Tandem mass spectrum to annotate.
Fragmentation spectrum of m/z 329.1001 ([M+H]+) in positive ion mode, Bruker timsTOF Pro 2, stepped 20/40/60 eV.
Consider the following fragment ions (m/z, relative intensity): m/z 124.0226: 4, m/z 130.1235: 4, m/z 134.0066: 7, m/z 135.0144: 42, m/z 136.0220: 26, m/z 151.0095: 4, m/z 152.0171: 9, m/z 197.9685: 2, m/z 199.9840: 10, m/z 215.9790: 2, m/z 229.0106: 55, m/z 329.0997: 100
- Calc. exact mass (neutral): 328.0915
- Composition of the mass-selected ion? C14H21N2O3S2+
- What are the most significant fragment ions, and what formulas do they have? 229.0106 C8H9N2O2S2+; 199.9840 C7H6NO2S2+; 136.0220 C7H6NS+; 135.0144 C7H5NS+; 134.0066 C7H4NS+
- Give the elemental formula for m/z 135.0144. C7H5NS+
- Name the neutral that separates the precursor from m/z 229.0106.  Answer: C6H12O
- Best-fit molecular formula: C14H20N2O3S2
- Ring/double-bond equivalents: 6
- Substructures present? alcohol; sulfonamide; pyridine; thiophene
- Top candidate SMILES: CN(C(CO)C(C)(C)C)S(=O)(=O)c1cnc2ccsc2c1
- What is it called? N-(1-hydroxy-3,3-dimethylbutan-2-yl)-N-methylthieno[3,2-b]pyridine-6-sulfonamide
